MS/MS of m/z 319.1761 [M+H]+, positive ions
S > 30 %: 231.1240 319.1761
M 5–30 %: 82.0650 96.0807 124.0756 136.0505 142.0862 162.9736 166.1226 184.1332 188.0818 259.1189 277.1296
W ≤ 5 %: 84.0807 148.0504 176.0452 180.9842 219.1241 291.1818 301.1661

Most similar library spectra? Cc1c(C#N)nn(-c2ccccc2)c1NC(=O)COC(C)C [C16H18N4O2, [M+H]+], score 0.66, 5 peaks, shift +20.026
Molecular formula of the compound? C16H22N4O3
Which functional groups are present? amide; pyridine; piperidine; imidazole
Deduced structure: CCCOCC(=O)N1CCC(n2c(=O)[nH]c3cccnc32)CC1
MS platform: Orbitrap ID-X
Energy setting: NCE 20
